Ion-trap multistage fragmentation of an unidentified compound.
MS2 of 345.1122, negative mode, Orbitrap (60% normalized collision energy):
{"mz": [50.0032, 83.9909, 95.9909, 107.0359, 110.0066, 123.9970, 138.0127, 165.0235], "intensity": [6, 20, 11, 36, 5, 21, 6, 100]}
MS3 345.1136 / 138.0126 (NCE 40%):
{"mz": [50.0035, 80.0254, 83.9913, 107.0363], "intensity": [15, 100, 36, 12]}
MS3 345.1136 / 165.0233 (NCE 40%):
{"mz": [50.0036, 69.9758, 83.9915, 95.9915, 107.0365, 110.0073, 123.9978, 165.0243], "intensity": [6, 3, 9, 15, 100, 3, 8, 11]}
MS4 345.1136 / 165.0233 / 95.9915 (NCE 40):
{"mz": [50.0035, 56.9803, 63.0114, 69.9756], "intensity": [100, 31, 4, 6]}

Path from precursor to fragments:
C15H17N6O2S-, minus C9H12N2O2 gives C6H5N4S-
adduct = [M-H]-
formula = C15H18N6O2S
smiles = C12(CCC1)NC(=O)CCC2NC(=O)Nc1cn[nH]c1-c1nccs1
